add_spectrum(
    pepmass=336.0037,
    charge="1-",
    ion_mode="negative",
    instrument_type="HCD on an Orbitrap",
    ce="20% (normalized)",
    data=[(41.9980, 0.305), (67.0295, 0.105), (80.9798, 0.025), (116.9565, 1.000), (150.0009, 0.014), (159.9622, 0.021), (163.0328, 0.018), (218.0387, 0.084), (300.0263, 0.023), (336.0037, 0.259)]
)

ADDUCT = [M-H]-
NEUTRAL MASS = 337.0110
PRECURSOR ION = C14H11ClN3OS2-
FRAGMENTS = 116.9565 C4H2ClS-; 67.0295 C3H3N2-; 41.9980 CNO-
DIAGNOSTIC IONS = 41.9980 = cyanate
FORMULA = C14H12ClN3OS2
RDBE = 10
GROUPS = amide; thiophene; pyrazole; aryl chloride
SMILES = O=C(NCC(c1cccs1)n1cccn1)c1ccc(Cl)s1
